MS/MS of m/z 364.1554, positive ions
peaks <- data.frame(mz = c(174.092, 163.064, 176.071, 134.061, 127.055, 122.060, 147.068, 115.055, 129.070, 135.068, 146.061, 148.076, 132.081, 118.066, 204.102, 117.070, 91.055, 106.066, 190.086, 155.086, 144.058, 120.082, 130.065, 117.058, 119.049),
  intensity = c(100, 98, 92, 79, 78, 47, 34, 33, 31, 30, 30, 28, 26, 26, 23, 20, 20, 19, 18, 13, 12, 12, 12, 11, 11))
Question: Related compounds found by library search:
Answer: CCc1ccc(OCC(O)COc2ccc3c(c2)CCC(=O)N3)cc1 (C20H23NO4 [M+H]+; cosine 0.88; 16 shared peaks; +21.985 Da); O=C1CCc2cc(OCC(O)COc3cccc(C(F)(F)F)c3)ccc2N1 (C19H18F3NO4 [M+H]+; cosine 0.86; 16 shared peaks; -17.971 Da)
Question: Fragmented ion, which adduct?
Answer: [M+H]+
Question: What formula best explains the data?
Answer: C22H21NO4
Question: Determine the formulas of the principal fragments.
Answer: 176.071 C10H10NO2+; 174.092 C11H12NO+; 163.064 C9H9NO2+
Question: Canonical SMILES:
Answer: O=C1CCc2cc(OCC(O)COc3ccc4ccccc4c3)ccc2N1
Question: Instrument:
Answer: Bruker timsTOF Pro 2
Question: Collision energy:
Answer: 60 eV
Question: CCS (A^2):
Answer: 179.3
